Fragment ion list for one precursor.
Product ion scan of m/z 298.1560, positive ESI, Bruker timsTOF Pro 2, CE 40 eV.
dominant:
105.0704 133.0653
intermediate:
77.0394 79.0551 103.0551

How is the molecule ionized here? [M+H]+
What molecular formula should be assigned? C17H19N3O2
2D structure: Cc1cccc(C(=O)NCc2cc(=O)[nH]c(C3CC3)n2)c1C
